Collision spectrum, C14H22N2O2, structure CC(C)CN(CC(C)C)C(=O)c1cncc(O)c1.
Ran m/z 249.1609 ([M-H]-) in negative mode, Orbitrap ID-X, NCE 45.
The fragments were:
<peaks>
44.9977|3
93.0215|15 = C5H3NO-
94.0293|46 = C5H4NO-
109.0165|3
149.0351|12 = C7H5N2O2-
191.0820|3 = C10H11N2O2-
193.0976|9 = C10H13N2O2-
204.0898|5
205.0975|100 = C11H13N2O2-
247.1447|5
249.1603|53 = C14H21N2O2-
</peaks>
